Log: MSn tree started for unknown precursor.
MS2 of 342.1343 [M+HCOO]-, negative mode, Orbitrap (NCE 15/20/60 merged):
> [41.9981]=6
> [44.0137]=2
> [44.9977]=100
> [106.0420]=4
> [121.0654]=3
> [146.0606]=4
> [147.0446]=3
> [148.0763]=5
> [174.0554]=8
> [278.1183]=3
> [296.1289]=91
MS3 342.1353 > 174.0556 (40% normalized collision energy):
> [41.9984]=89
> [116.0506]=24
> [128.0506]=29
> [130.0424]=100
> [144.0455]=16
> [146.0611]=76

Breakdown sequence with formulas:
C19H20NO5- -(C9H12O3)-> C10H8NO2-
- Determine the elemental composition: C18H19NO3
- Identify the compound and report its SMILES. COc1cccc(CC(=O)NC2c3ccccc3CC2O)c1
